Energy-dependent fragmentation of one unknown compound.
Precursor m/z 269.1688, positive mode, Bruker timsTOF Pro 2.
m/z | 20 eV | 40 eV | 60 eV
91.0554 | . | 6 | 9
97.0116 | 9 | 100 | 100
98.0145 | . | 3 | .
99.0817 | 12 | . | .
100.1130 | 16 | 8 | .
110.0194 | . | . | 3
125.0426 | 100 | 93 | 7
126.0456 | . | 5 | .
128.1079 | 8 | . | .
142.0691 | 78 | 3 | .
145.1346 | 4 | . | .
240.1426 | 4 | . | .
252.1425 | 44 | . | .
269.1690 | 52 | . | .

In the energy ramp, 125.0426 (C7H9S+) starts as the base peak and 97.0116 (C5H5S+) ends as it.
adduct	[M+H]+
fragments	252.1425 C14H22NOS+, 142.0691 C7H12NS+, 125.0426 C7H9S+, 100.1130 C6H14N+, 99.0817 C6H11O+, 97.0116 C5H5S+
formula	C14H24N2OS
smiles	CCC(CC)(CN)C(=O)NC(C)Cc1cccs1
